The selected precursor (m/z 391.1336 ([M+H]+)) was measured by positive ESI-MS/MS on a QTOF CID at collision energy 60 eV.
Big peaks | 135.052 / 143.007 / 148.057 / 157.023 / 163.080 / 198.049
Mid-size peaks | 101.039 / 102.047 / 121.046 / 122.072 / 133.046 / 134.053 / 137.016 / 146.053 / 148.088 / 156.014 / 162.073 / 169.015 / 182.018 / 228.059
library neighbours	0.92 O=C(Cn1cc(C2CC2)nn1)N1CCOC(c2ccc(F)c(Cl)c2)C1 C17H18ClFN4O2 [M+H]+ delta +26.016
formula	C19H20ClFN4O2
fragments	198.049 C10H10ClFN+; 148.057 C9H7FN+; 143.007 C7H5ClF+
rdbe	11
groups	tertiary amine, benzene ring, morpholine, pyrazole, aryl fluoride, aryl chloride
smiles	Cc1c(-c2cc(CN3CCOC(c4ccc(F)c(Cl)c4)C3)on2)cnn1C
name	2-(3-chloro-4-fluorophenyl)-4-{[3-(1,5-dimethyl-1H-pyrazol-4-yl)-1,2-oxazol-5-yl]methyl}morpholine
